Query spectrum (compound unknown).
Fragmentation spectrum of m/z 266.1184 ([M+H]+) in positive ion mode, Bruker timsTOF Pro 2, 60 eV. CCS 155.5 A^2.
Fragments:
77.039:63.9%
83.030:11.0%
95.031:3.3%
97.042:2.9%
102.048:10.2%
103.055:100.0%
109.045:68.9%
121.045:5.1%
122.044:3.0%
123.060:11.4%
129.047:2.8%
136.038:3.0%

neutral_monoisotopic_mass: 265.1114. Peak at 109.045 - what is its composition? C7H6F+. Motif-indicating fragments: 109.045 = fluorobenzyl. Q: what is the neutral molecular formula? C14H16FNO3. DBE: 7. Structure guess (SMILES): O=C(O)CN(C(=O)CCc1ccccc1F)C1CC1.
